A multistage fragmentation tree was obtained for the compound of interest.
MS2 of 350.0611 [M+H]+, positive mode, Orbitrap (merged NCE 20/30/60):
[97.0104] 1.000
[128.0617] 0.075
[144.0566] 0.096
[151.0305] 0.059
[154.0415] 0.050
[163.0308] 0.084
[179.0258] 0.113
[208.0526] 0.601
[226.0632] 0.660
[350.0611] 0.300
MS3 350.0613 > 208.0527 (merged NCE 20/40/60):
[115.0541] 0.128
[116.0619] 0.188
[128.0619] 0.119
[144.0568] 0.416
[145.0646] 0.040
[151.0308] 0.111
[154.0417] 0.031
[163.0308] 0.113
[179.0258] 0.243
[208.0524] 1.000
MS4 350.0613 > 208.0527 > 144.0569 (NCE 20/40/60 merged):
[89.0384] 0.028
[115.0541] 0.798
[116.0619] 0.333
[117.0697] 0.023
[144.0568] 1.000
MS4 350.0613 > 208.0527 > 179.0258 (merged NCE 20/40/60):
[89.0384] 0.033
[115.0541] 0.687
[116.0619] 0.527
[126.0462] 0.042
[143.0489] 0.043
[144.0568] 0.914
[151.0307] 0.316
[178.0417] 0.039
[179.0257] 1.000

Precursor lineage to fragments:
C17H17ClNO3S+ -(C6H6O2S)-> C11H11ClNO+ -(CH3N)-> C10H8ClO+
{"formula": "C17H16ClNO3S", "smiles": "O=C(O)C1CN(C(=O)Cc2ccsc2)CC1c1ccc(Cl)cc1"}
